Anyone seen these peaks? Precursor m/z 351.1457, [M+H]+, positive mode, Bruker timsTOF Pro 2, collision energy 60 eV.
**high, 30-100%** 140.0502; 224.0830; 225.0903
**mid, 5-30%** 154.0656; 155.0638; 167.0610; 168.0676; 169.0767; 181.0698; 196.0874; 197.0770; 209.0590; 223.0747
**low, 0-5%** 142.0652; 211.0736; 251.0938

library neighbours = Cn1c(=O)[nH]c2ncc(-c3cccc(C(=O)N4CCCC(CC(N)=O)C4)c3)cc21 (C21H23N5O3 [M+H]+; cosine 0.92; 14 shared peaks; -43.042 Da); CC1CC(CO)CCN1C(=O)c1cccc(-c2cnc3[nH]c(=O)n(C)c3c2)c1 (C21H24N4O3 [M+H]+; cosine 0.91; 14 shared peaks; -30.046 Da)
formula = C19H18N4O3
groups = amide; benzene ring; pyridine; imidazole
smiles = Cn1c(=O)[nH]c2ncc(-c3cccc(C(=O)NC4C5COCC54)c3)cc21
name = 3-{1-methyl-2-oxo-1H,2H,3H-imidazo[4,5-b]pyridin-6-yl}-N-[(1R,5S,6R)-3-oxabicyclo[3.1.0]hexan-6-yl]benzamide
